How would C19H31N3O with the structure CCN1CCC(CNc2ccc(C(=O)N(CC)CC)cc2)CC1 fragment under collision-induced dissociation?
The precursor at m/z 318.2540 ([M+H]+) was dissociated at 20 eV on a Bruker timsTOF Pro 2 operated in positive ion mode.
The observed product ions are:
# Mass,Height
126.129,100.0
318.254,41.1
219.150,14.9
153.114,13.0
245.166,5.8
